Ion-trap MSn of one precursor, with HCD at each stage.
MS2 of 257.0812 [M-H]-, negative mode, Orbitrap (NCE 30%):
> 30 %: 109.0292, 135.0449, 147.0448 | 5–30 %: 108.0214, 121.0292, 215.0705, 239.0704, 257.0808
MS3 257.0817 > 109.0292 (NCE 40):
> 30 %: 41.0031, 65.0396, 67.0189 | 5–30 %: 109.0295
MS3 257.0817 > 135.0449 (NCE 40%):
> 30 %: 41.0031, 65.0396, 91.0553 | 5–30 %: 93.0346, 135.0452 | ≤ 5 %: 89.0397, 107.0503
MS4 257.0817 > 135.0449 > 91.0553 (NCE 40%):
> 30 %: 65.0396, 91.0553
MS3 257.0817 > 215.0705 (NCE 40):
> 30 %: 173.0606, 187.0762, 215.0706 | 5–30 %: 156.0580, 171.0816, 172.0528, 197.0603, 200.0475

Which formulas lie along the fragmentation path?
C15H13O4- -(C9H8O2)-> C6H5O2-
C15H13O4- -(C7H6O2)-> C8H7O2- -(CO2)-> C7H7-
C15H13O4- -(C2H2O)-> C13H11O3-
Formula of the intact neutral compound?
C15H14O4
Identify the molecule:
Demethylvestitol, (R)-
Can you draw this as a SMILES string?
Oc1ccc(C2COc3cc(O)ccc3C2)c(O)c1
Known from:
Vigna mungo, Vigna angularis, Phaseolus vulgaris, Phaseolus coccineus
